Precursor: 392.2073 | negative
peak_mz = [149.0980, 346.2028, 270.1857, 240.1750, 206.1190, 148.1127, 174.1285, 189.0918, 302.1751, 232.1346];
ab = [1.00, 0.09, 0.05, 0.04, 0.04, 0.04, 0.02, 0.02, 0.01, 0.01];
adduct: [M+HCOO]-
candidate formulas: C20H29NO4 (-1.6 ppm), C17H30FNO5 (-4.9 ppm), C16H33N3OS2 (+7.5 ppm); 23 CHNOPSFCl formulas within 10 ppm
formula: C20H29NO4
fragments: 346.2028 C20H28NO4-; 270.1857 C18H24NO-; 149.0980 C10H13O-
smiles: O=C(COc1cc(C)ccc1C(C)C)NC1CC(O)C12CCOCC2
instrument: Bruker timsTOF Pro 2
collision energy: 40 eV
ccs: 194.7
